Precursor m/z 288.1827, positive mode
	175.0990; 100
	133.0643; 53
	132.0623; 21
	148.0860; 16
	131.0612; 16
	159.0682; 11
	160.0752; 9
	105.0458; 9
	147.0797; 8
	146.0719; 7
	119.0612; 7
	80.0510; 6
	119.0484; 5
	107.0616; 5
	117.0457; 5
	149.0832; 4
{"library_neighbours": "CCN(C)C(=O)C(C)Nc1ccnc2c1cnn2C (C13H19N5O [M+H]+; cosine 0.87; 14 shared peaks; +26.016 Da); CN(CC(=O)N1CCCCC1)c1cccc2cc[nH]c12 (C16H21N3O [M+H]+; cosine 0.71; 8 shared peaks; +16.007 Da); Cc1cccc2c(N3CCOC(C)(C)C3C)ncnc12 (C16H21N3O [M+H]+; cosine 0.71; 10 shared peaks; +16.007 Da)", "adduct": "[M+H]+", "candidate_formulas": "C15H21N5O (+2.8 ppm), C13H26N3O2P (-2.9 ppm), C14H26ClN3O (-3.5 ppm), C15H29NS2 (+4.5 ppm), C12H25N5OS (-8.9 ppm); 10 CHNOPSFCl formulas within 10 ppm", "formula": "C15H21N5O", "precursor_ion": "C15H22N5O+", "groups": "amide, pyridine, piperidine, pyrazole", "smiles": "CC(Nc1ccnc2c1cnn2C)C(=O)N1CCCCC1", "instrument": "Bruker timsTOF Pro 2", "collision_energy": "60 eV", "ccs": "172.7"}
